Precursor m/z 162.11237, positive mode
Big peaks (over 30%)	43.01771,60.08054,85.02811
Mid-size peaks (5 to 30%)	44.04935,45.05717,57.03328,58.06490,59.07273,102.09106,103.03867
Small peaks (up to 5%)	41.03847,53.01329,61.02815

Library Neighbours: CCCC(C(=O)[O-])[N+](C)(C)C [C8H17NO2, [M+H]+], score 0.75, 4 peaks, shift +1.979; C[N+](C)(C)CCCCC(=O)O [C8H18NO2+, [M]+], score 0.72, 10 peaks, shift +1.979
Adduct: [M]+
Formula: C7H16NO3+
Fragments: 85.02811 C4H5O2+; 60.08054 C3H10N+; 58.06490 C3H8N+; 57.03328 C3H5O+; 43.01771 C2H3O+
Diagnostic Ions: 85.02811 = acylcarnitine marker; 60.08054 = protonated trimethylamine; 58.06490 = dimethyliminium
Class: Quaternary ammonium salts
Np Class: Fatty acids / Fatty esters
Name: L-carnitine
Smiles: C[N+](C)(C)CC(O)CC(=O)O
Reported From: Homo sapiens, Caenorhabditis elegans
Instrument: Orbitrap ID-X
Collision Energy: NCE 60
